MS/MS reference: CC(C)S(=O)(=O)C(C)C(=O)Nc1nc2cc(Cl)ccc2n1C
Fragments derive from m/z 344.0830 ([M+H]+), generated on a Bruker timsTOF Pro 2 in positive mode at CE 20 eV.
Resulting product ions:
strong (>30%): 344.0833 [C14H19ClN3O3S+] 238.0746 [C11H13ClN3O+] 237.0668
medium (5-30%): 181.0408 182.0480 [C8H9ClN3+]
weak (<5%): 208.0642 [C10H11ClN3+] 208.0280 [C9H7ClN3O+]
CCS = 177.7
